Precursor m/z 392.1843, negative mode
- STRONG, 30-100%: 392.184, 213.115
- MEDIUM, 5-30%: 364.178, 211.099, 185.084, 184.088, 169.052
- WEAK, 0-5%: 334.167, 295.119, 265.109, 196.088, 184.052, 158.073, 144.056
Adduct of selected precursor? [M-H]-
Which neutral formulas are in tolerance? C13H28F4N5O2P (-0.2 ppm), C20H23N7O2 (+0.6 ppm), C15H31F4N3S2 (+5.1 ppm), C16H28F5NO4 (-5.8 ppm); 76 CHNOPSFCl formulas within 10 ppm
Best-fit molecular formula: C20H23N7O2
The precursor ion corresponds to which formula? C20H22N7O2-
Major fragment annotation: 213.115 C12H13N4-, 211.099 C12H11N4-, 196.088 C12H10N3-, 185.084 C10H9N4-, 184.088 C11H10N3-, 169.052 C9H5N4-
Structure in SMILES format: n1c(-c2ccccc2)n[nH]c1C1CCCN1C(=O)c1cn(CC2(C)COC2)nn1
Instrument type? Bruker timsTOF Pro 2
Energy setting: 20/40/60 eV combined
CCS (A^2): 208.8
